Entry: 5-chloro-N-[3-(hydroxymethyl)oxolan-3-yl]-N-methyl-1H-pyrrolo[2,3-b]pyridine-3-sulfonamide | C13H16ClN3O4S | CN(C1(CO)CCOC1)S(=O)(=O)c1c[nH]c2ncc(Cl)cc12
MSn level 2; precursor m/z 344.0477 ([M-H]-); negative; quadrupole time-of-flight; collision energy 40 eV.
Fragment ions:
mz,intensity,formula
149.999,100,
213.961,48,C7H3ClN2O2S-
165.994,34,
344.049,6,C13H15ClN3O4S-
